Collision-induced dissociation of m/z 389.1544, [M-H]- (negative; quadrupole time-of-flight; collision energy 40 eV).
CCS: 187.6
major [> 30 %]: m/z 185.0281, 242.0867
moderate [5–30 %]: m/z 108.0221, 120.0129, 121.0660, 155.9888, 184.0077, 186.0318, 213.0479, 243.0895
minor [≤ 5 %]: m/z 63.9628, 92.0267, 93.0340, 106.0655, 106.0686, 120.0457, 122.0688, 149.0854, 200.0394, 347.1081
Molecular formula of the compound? C20H26N2O4S
Canonical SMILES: c1cc(S(=O)(=O)N(CCC)CC(=O)Nc2ccccc2C)ccc1OCC
